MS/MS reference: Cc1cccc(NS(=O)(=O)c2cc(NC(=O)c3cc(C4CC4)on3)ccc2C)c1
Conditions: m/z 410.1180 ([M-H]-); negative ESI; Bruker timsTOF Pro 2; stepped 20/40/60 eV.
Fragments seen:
{"productMz": [104.0508, 105.0592, 106.0669, 108.0462, 150.0023, 168.0126, 177.9968, 237.1038, 240.0893, 301.0657, 410.1186],
 "height": [2, 8, 21, 12, 3, 3, 19, 22, 2, 75, 100],
 "annotation": ["C7H6N-", "C7H7N-", "C7H8N-", "C6H6NO-", "C7H4NOS-", "C7H6NO2S-", "C8H4NO2S-", "", "C14H12N2O2-", "C15H13N2O3S-", "C21H20N3O4S-"]}
